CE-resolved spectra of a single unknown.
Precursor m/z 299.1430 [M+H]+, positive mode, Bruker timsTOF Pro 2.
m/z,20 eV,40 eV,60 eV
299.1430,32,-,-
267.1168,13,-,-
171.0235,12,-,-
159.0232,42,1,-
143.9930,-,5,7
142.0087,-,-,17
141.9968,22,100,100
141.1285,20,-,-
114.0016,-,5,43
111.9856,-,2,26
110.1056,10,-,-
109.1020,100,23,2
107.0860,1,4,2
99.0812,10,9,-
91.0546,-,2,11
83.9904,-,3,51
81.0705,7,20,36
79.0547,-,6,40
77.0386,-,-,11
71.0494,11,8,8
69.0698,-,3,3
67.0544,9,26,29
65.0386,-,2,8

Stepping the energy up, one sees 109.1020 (C8H13+) lose its lead to 141.9968 (C5H4NO2S+).
FRAGMENTS: 267.1168 C13H19N2O2S+, 141.9968 C5H4NO2S+, 141.1285 C9H17O+, 114.0016 C4H4NOS+, 111.9856 C4H2NOS+, 109.1020 C8H13+, 91.0546 C7H7+, 83.9904 C3H2NS+
FORMULA: C14H22N2O3S
SMILES: N(C(=O)c1csc(CO)n1)C1CC(OC)C1(CC)CC
